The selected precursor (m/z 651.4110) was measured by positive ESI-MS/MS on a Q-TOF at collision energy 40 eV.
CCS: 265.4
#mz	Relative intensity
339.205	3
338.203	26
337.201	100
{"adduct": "[2M+Na]+", "formula": "C18H26N4O", "fragments": "337.201 C18H26N4NaO+"}
